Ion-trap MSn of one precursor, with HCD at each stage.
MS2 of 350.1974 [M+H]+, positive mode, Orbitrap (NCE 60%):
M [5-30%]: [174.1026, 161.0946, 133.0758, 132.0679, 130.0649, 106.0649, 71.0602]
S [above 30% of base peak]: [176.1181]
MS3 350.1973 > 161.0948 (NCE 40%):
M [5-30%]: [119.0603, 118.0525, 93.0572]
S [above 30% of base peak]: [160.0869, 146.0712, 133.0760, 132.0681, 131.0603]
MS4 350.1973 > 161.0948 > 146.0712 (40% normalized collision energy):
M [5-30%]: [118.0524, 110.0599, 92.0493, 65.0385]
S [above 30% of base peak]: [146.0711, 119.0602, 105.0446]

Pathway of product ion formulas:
C20H24N5O+ -(C11H13N2O)-> C9H11N3+ -(CH3)-> C8H8N3+
{"formula": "C20H23N5O", "smiles": "O=C(Cn1ccc2ccccc21)NC1CCc2nc(N(C)C)ncc2C1"}
